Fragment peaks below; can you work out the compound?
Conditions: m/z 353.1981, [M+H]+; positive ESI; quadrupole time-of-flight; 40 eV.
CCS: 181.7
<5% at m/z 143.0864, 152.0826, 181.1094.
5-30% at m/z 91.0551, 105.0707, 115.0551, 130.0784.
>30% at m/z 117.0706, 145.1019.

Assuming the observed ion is [M+H]+, M is 353.1981 - 1.0073 = 352.1908 Da.
38 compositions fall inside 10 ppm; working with C20H24N4O2 (+2.5 ppm; RDBE 11).
Peak-by-peak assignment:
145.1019 C11H13+, loss of C9H12N4O2
130.0784 C10H10+, loss of C10H15N4O2
117.0706 C9H9+, loss of C11H16N4O2
115.0551 C9H7+, loss of C11H18N4O2
105.0707 C8H9+, loss of C12H16N4O2
Fragment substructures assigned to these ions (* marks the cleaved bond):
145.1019 *C1(c2ccccc2C)CCC1
130.0784 *c1ccccc1C1(*)CCC1
Our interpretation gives 2-amino-6-{1-[1-(2-methylphenyl)cyclobutanecarbonyl]pyrrolidin-3-yl}pyrimidin-4-ol (C20H24N4O2): Cc1ccccc1C1(C(=O)N2CCC(c3cc(O)nc(N)n3)C2)CCC1
